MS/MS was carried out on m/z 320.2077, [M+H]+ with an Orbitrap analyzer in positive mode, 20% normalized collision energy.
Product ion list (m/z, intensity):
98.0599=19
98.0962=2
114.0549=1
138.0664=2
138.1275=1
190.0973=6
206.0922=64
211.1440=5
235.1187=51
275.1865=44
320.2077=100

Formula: C16H25N5O2
Smiles: C1CN(c2nc(=O)cc(C)[nH]2)CCC1(C(N)=O)N1CCCCC1
